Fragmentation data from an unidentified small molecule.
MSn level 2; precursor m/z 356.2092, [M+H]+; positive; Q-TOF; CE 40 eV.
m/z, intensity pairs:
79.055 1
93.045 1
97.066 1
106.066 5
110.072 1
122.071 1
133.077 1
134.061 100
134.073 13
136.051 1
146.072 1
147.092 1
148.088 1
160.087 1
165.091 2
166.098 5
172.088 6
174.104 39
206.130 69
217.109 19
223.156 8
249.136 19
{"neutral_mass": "355.2008", "formula": "C19H25N5O2", "groups": "amide, methoxy, aniline nitrogen, pyridine, pyrrolidine, pyrimidine", "smiles": "c1nc(C)cc(N2CC(OC)CC2CNC(=O)Cc2ccncc2C)n1"}
